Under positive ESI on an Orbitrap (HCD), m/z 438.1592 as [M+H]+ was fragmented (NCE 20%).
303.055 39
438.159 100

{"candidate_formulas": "C22H23N5O3S (-0.5 ppm), C27H20FN3O2 (-4.6 ppm), C20H28ClF3NO2P (+4.8 ppm), C15H28N5O6PS (+4.9 ppm), C12H30ClFN7O3PS (-5.0 ppm); 99 CHNOPSFCl formulas within 5 ppm", "formula": "C22H23N5O3S", "fragments": "303.055 C13H11N4O3S+", "rdbe": "14", "smiles": "COc1cccc2cc(-c3nnc(SCC(=O)Nc4ccccc4C(C)C)n3N)oc12"}
